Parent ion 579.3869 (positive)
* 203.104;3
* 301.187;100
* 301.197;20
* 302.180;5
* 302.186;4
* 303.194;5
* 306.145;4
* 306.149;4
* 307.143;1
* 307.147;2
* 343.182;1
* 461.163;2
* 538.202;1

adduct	[2M+Na]+
neutral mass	278.1994
formula	C16H26N2O2
smiles	O=C(NC1CCC2(CC1)CC2)NC1CC12CCOCC2
instrument	Bruker timsTOF Pro 2
collision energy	60 eV
ccs	251.1
